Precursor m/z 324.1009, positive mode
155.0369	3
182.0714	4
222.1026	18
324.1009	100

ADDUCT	[M+H]+
NEUTRAL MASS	323.0938
FORMULA	C17H14ClN5
FRAGMENTS	222.1026 C14H12N3+; 182.0714 C11H8N3+; 155.0369 C7H8ClN2+
RDBE	13
SMILES	n1(CC2CN(c3cc(C#N)c4ccccc4n3)C2)cc(Cl)cn1
NAME	2-{3-[(4-chloro-1H-pyrazol-1-yl)methyl]azetidin-1-yl}quinoline-4-carbonitrile
INSTRUMENT	Orbitrap ID-X
COLLISION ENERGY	NCE 20
